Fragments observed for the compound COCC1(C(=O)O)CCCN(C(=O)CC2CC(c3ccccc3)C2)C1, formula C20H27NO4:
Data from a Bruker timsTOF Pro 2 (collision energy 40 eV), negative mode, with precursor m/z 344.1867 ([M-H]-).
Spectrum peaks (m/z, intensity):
Mass,Abund
67.0194,4
96.0455,5
122.0969,7
148.0767,28
162.0916,3
164.1082,100
171.0810,5
172.0983,18
188.1072,2
268.1720,6
300.1972,10
Ion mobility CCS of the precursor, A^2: 186.9
